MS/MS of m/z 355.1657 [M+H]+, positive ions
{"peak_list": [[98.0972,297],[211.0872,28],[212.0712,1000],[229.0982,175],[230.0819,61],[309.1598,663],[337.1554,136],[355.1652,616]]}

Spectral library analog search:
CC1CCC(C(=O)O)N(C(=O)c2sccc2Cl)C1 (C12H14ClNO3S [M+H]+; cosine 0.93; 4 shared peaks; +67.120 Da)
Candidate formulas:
C20H28ClFS (0.0 ppm), C20H22N2O4 (+1.3 ppm), C23H21F3 (-3.1 ppm), C18H27O5P (-3.4 ppm), C20H25ClF2O (+6.3 ppm); 66 CHNOPSFCl formulas within 10 ppm
Predicted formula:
C20H22N2O4
Q: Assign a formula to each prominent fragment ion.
309.1598 C19H21N2O2+; 212.0712 C13H10NO2+; 98.0972 C6H12N+
Structure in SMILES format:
O=C(NC1(C(=O)O)CCCCC1)c1cccc(OCc2cccnc2)c1
Which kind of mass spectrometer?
Bruker timsTOF Pro 2
CE:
20 eV
CCS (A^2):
178.7
